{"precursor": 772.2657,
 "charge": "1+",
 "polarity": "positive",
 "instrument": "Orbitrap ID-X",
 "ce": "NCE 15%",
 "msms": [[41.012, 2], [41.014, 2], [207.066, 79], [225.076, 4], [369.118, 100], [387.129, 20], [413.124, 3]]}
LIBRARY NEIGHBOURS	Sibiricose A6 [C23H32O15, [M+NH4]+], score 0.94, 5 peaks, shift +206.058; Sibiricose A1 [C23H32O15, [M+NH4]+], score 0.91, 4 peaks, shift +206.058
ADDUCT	[M+NH4]+
FORMULA	C34H42O19
FRAGMENTS	387.129 C17H23O10+, 369.118 C17H21O9+, 207.066 C11H11O4+
NP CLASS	Shikimates and Phenylpropanoids / Phenylpropanoids (C6-C3) / Cinnamic acids and derivatives
SMILES	c1c(C=CC(=O)OC2C(O)C(CO)OC2(CO)OC2OC(COC(=O)C=Cc3cc(OC)c(O)c(OC)c3)C(O)C(O)C2O)cc(OC)c(O)c1OC
NAME	3',6-Disinapoylsucrose
MAIN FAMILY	Polygalaceae
